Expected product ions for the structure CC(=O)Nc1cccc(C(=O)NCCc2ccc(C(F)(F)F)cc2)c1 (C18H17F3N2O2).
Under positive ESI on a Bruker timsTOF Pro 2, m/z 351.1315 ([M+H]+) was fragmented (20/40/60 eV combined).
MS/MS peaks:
m/z 92.0499|0.08 / 93.0336|0.03 / 94.0654|0.06 / 127.0356|0.03 / 133.0451|0.31 / 134.0582|0.19 / 153.0515|0.60 / 162.0554|1.00 / 173.0575|0.06 / 289.1148|0.09 / 331.1248|0.07 / 351.1318|0.05.
